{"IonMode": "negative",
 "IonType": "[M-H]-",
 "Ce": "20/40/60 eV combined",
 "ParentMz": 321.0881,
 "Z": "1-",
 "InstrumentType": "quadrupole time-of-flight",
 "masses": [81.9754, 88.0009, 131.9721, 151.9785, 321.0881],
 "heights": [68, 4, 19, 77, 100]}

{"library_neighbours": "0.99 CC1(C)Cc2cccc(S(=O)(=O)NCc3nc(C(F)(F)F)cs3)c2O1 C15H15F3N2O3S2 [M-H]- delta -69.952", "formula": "C13H17F3N2O2S", "smiles": "CC(C(=O)NCc1nc(C(F)(F)F)cs1)C1CCOCC1"}
